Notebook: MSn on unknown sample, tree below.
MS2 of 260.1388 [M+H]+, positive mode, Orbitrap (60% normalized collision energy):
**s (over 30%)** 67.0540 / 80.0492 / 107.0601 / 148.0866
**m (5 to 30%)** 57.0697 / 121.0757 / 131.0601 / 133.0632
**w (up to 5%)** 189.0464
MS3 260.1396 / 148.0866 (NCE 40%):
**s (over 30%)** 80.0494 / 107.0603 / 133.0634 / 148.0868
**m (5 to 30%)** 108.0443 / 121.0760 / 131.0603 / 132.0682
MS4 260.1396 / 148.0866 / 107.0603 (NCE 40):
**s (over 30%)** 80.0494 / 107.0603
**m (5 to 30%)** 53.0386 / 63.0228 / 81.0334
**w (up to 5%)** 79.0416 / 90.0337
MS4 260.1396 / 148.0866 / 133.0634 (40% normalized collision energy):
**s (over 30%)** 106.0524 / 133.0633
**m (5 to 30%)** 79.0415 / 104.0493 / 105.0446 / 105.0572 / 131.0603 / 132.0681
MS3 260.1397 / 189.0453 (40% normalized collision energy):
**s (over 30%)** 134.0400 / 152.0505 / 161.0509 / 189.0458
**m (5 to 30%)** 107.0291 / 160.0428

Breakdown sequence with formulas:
C14H18N3O2+, minus C6H8O2 gives C8H10N3+, minus C2H3N gives C6H7N2+
C14H18N3O2+, minus C6H8O2 gives C8H10N3+, minus CH3 gives C7H7N3+
FORMULA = C14H17N3O2
SMILES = Cc1[nH]nc2cc(NC(=O)C3CCOCC3)ccc12
